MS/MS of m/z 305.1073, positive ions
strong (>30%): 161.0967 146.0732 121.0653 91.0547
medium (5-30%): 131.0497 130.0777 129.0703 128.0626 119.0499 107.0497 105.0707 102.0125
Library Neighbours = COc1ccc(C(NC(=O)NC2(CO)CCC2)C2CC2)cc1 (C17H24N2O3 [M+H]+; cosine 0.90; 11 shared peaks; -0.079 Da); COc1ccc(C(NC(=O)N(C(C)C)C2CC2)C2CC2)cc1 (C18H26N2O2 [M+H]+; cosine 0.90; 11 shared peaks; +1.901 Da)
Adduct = [M+H]+
Candidate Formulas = C14H16N4O2S (+2.1 ppm), C10H16N4O7 (-6.2 ppm), C8H16ClF3N6O (-8.5 ppm), C17H18FO2P (-9.3 ppm); 51 CHNOPSFCl formulas within 10 ppm
Formula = C14H16N4O2S
Fragments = 161.0967 C11H13O+, 131.0497 C9H7O+, 129.0703 C10H9+, 121.0653 C8H9O+, 119.0499 C8H7O+, 107.0497 C7H7O+, 102.0125 C2H4N3S+, 91.0547 C7H7+
Smiles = COc1ccc(C(NC(=O)Nc2cnns2)C2CC2)cc1
Instrument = Bruker timsTOF Pro 2
Collision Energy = 40 eV
Ccs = 171.3
